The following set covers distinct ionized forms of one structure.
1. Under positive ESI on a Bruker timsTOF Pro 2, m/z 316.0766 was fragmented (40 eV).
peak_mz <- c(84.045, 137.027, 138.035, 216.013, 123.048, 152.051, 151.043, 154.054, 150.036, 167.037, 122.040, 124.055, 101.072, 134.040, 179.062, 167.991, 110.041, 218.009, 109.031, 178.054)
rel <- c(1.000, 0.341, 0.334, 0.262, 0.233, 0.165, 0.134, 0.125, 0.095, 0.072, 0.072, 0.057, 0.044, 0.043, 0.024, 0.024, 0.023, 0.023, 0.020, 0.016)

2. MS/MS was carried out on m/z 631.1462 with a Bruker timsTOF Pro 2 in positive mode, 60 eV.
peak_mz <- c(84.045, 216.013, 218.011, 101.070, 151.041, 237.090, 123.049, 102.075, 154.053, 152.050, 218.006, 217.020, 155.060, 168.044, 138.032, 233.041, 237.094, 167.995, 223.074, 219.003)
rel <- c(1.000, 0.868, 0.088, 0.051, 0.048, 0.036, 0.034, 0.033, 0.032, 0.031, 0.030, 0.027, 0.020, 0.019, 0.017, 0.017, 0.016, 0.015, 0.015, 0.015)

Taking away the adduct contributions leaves 315.0693 from 316.0766 as [M+H]+; 315.0695 from 631.1462 as [2M+H]+.
1. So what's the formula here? C12H14FN3O4S
2. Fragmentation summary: from the [M+H]+ precursor, 216.013 C8H7FNO3S+; 152.051 C8H7FNO+; 150.036 C8H5FNO+; 138.035 C7H5FNO+; 84.045 C4H6NO+
3. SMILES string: CS(=O)(=O)Nc1ccc(F)cc1C(=O)NC1CNC(=O)C1
4. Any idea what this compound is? 5-fluoro-2-methanesulfonamido-N-(5-oxopyrrolidin-3-yl)benzamide
